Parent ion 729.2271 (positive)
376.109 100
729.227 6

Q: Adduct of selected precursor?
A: [2M+Na]+
Q: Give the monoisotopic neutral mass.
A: 353.1187
Q: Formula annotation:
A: C16H17F2N3O4
Q: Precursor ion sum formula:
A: C32H34F4N6NaO8+
Q: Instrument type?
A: Bruker timsTOF Pro 2
Q: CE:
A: 20 eV
Q: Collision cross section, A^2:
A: 246.8
